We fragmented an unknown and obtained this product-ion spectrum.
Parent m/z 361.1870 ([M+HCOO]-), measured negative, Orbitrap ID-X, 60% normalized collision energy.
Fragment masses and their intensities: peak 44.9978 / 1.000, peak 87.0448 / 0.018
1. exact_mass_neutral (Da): 316.1886
2. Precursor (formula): C17H29O8-
3. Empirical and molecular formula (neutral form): C16H28O6
4. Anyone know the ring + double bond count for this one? 3
5. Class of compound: Organoheterocyclic compounds / Oxocins
6. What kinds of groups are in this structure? lactone, alcohol
7. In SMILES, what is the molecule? CCCC(O)CC1CC(O)C=CC(O)C(O)C(C)(C)C(=O)O1
